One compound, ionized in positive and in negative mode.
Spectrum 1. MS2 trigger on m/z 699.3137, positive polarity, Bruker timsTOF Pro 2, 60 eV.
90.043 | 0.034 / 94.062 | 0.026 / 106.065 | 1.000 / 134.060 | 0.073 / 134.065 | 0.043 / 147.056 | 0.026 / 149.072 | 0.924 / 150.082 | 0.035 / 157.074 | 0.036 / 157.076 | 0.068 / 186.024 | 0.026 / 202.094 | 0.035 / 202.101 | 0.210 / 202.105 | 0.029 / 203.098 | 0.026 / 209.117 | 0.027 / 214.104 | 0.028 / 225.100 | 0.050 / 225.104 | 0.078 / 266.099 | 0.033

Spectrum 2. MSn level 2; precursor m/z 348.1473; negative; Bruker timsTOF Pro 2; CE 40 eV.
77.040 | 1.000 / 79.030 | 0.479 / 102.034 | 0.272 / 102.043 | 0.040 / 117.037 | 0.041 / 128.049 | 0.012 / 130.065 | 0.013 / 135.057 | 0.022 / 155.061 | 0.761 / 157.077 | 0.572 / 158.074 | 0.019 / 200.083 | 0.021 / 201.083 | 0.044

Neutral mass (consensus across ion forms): 349.1532 from 699.3137 as [2M+H]+, 349.1546 from 348.1473 as [M-H]-
Formula	C19H19N5O2
Fragments	from the [2M+H]+ precursor, 157.076 C10H9N2+; 149.072 C8H9N2O+; 134.060 C8H8NO+; 106.065 C7H8N+
Name	N-{[4-(carbamoylamino)phenyl]methyl}-2-phenyl-2-(1H-pyrazol-1-yl)acetamide
Smiles	c1ccc(C(C(=O)NCc2ccc(NC(N)=O)cc2)n2cccn2)cc1
